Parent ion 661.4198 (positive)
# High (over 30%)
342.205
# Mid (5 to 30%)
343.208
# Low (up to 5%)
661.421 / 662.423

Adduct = [2M+Na]+
Neutral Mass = 319.2147
Formula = C19H29NO3
Instrument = Bruker timsTOF Pro 2
Collision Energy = 20/40/60 eV combined
Ccs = 252.0
